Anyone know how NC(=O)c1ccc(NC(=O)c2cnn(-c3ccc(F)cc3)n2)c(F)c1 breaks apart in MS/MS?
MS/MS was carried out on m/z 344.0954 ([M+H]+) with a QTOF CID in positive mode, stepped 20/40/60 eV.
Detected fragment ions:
strong (>30%): 190.0421 344.0968
medium (5-30%): 83.0291 107.0298 134.0409 135.0363 138.0356 327.0687
weak (<5%): 95.0303 108.0238 139.0189
